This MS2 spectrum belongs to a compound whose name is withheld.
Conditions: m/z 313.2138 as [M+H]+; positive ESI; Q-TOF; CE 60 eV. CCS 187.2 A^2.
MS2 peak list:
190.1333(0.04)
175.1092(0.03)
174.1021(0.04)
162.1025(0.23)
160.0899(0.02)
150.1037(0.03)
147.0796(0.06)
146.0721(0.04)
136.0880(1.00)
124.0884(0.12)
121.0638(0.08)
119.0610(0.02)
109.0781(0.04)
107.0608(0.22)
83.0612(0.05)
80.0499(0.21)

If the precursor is [M+H]+, then M = 313.2138 - 1.0073 = 312.2065 Da.
10 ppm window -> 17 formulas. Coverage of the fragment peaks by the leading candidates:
C17H24N6 +0.9 ppm, 97%
C14H25FN6O -2.8 ppm, 96%
C16H28N2O4 +5.2 ppm, 78%
C14H28N6S -9.9 ppm, 95%
Tie-break: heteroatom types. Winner C17H24N6 (+0.9 ppm, RDBE 9); runner-up C14H25FN6O needs more element kinds.
Product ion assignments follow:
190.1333 C11H16N3+, loss of C6H9N3
174.1021 C10H12N3+, loss of C7H13N3
162.1025 C9H12N3+, loss of C8H13N3
147.0796 C8H9N3+, loss of C9H16N3
136.0880 C7H10N3+, loss of C10H15N3
124.0884 C6H10N3+, loss of C11H15N3
121.0638 C6H7N3+, loss of C11H18N3
107.0608 C6H7N2+, loss of C11H18N4
80.0499 C5H6N+, loss of C12H19N5
The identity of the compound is CCc1cc(N2CCC(Nc3cc(C)nc(C)n3)CC2)ncn1, formula C17H24N6.
